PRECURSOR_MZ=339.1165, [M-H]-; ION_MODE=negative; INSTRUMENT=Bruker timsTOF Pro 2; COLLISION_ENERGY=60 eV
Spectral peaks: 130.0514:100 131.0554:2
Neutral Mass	340.1235
Formula	C16H18F2N2O4
Rdbe	8
Groups	carboxylic acid; urea; benzene ring; morpholine; aryl fluoride
Smiles	O=C(O)C1CN(C(=O)NC2CC(c3cc(F)cc(F)c3)C2)CCO1
